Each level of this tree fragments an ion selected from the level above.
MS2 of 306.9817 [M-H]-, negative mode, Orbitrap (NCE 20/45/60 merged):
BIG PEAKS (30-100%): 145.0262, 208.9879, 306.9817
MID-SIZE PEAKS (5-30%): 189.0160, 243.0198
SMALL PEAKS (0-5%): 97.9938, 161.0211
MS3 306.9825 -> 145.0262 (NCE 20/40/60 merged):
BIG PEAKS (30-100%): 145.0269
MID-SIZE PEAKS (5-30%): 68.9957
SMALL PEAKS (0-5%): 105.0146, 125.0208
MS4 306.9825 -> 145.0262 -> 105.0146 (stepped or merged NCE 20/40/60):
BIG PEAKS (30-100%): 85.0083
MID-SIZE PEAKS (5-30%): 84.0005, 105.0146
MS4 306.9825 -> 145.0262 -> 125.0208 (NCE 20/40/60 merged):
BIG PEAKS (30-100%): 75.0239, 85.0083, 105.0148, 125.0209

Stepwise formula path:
C10H6F3N2O2S2- -(C3H2N2O2S2)-> C7H4F3- -(F2H2)-> C7H2F-
C10H6F3N2O2S2- -(C3H2N2O2S2)-> C7H4F3- -(FH)-> C7H3F2-
1. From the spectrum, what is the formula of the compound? C10H7F3N2O2S2
2. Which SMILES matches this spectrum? O=S(=O)(Nc1nccs1)c1cccc(C(F)(F)F)c1
